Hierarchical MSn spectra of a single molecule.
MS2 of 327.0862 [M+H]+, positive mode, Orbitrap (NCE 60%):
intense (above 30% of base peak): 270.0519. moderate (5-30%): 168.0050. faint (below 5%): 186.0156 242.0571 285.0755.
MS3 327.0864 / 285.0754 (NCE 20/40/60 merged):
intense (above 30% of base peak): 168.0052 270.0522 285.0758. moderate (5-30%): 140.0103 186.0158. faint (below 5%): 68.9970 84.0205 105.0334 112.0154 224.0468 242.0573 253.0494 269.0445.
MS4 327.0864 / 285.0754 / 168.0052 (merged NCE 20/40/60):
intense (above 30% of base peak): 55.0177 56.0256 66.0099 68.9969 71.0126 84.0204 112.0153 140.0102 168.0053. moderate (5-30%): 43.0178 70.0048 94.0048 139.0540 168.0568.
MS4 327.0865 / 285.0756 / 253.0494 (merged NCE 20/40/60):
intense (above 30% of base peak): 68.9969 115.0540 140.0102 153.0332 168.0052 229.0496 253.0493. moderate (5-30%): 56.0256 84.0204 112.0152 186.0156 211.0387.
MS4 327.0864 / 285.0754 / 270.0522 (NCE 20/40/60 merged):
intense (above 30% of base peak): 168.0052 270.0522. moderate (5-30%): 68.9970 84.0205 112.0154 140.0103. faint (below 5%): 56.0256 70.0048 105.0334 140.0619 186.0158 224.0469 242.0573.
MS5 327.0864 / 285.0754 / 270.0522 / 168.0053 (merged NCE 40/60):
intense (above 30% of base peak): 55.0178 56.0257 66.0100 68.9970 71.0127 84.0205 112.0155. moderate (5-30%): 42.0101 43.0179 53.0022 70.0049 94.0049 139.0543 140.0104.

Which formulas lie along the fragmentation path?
C18H15O6+, minus C2H2O gives C16H13O5+, minus CH4O gives C15H9O4+
C18H15O6+, minus C2H2O gives C16H13O5+, minus CH3 gives C15H10O5+
1. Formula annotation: C18H14O6
2. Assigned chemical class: Phenylpropanoids and polyketides / Flavonoids
3. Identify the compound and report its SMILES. COc1c(OC(C)=O)cc(O)c2c(=O)cc(-c3ccccc3)oc12
4. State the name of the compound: 5-Hydroxy-7-acetoxy-8-methoxyflavone
